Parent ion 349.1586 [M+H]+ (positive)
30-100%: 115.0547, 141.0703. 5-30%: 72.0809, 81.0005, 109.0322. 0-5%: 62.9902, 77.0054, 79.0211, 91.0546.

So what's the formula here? C18H24N2O3S. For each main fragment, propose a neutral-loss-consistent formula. 141.0703 C11H9+; 109.0322 C3H9O2S+; 81.0005 CH5O2S+; 72.0809 C4H10N+. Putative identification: 3-[1-(ethanesulfonyl)propan-2-yl]-3-methyl-1-[(naphthalen-1-yl)methyl]urea. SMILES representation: CCS(=O)(=O)CC(C)N(C)C(=O)NCc1cccc2ccccc12. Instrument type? Bruker timsTOF Pro 2. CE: 60 eV. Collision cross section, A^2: 181.6.
